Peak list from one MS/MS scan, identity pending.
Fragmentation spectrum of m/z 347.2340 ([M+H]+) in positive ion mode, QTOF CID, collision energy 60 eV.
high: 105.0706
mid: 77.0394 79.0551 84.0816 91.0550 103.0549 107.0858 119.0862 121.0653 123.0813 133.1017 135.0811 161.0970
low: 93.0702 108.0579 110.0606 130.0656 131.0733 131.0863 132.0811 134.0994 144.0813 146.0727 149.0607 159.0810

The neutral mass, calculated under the [M+H]+ assumption, is 347.2340 - 1.0073 = 346.2267 Da.
Tolerance 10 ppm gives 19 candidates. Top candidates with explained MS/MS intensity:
C20H30N2O3 +3.1 ppm, 99%
C15H28F2N6O -7.3 ppm, 85%
C25H30O -8.5 ppm, 89%
Peak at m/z 84.0816: consistent with C5H10N+ from C20H30N2O3, impossible for C25H30O.
Formula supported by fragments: C20H30N2O3, +3.1 ppm, RDBE 7.
Fragments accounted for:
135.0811 C9H11O+, loss of C11H20N2O2
121.0653 C8H9O+, loss of C12H22N2O2
105.0706 C8H9+, loss of C12H22N2O3
103.0549 C8H7+, loss of C12H24N2O3
91.0550 C7H7+, loss of C13H24N2O3
79.0551 C6H7+, loss of C14H24N2O3
77.0394 C6H5+, loss of C14H26N2O3; phenyl
Substructure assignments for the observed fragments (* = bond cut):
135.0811 *C(*)Oc1cc(C)ccc1C
121.0653 *Oc1cc(C)ccc1C
105.0706 *c1cc(C)ccc1C
103.0549 *c1cc(C)ccc1C
Everything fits 4-(2,5-dimethylphenoxy)-N-[(oxan-3-yl)methyl]piperidine-1-carboxamide, C20H30N2O3, SMILES Cc1ccc(C)c(OC2CCN(C(=O)NCC3CCCOC3)CC2)c1.
